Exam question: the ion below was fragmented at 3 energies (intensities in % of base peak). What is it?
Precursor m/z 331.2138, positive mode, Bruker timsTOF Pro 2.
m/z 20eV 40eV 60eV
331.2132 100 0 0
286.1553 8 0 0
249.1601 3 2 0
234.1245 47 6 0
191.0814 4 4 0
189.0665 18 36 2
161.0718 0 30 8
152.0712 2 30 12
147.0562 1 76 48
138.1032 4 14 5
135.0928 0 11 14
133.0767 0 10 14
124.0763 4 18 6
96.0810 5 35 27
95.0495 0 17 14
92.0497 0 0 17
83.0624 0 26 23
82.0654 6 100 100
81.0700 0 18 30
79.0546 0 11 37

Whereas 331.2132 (C18H27N4O2+) is the most intense fragment under gentle conditions, 82.0654 (C5H8N+) prevails under harsh ones.
What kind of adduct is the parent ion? [M+H]+
Suggest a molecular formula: C18H26N4O2
Putative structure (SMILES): CCN1C(=O)CCC(C(=O)N2CC=C(C)CC2)C1c1ccnn1C
